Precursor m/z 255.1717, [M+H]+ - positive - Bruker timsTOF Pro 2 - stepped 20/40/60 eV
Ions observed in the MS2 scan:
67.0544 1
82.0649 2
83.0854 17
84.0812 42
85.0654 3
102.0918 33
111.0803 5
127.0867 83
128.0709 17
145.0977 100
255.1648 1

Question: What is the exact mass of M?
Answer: 254.1630
Question: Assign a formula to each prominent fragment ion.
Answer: 145.0977 C6H13N2O2+; 128.0709 C6H10NO2+; 127.0867 C6H11N2O+; 111.0803 C7H11O+; 102.0918 C5H12NO+; 84.0812 C5H10N+; 83.0854 C6H11+
Question: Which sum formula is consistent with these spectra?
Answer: C13H22N2O3
Question: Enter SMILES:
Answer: C1CCC(CC(=O)OCC2CCCN2C(N)=O)C1
